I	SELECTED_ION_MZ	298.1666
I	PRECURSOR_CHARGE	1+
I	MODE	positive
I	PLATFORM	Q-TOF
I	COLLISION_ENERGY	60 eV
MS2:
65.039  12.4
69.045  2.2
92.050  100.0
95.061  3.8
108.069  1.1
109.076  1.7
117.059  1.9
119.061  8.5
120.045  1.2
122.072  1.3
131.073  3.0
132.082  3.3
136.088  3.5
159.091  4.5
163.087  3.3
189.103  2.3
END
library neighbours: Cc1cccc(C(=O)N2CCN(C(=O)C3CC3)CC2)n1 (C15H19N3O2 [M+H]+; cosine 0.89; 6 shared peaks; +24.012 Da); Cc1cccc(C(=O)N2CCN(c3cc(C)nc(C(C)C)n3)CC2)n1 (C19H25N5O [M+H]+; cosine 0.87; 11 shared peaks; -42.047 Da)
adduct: [M+H]+
formula: C16H19N5O
fragments: 159.091 C10H11N2+; 136.088 C7H10N3+; 119.061 C7H7N2+; 95.061 C5H7N2+; 92.050 C6H6N+
name: 2-methyl-4-[4-(6-methylpyridine-2-carbonyl)piperazin-1-yl]pyrimidine
smiles: Cc1cccc(C(=O)N2CCN(c3ccnc(C)n3)CC2)n1
